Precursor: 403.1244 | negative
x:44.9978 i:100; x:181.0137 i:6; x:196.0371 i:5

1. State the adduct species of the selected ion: [M+HCOO]-
2. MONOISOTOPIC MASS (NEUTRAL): 358.1264
3. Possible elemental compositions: C16H22O9 (-0.5 ppm), C7H19ClF4N8O2 (+1.8 ppm), C15H17F3N4O3 (+2.6 ppm), C11H16F2N10S (+3.9 ppm), C15H25F3O2S2 (+3.9 ppm); 47 CHNOPSFCl formulas within 5 ppm
4. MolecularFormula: C16H22O9
5. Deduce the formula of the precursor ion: C17H23O11-
6. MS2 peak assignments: 196.0371 C9H8O5-, 44.9978 CHO2-
7. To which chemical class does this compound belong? Organooxygen compounds / Carbohydrates and carbohydrate conjugates
8. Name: 3,5-Dimethoxy-4-[(alpha-L-rhamnopyranosyl)oxy]benzoic acid methyl ester
9. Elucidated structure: COC(=O)c1cc(OC)c(OC2OC(C)C(O)C(O)C2O)c(OC)c1
10. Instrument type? Orbitrap ID-X
11. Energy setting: NCE 60%
